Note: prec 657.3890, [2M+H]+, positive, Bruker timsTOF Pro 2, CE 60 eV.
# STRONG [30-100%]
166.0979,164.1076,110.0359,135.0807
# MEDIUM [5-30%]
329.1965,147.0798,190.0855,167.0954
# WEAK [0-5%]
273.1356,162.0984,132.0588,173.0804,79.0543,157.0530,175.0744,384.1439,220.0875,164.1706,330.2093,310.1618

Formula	C18H24N4O2
Smiles	N(C(=O)N1CCc2c(cccc2OC)C1)c1cnn(CC(C)C)c1
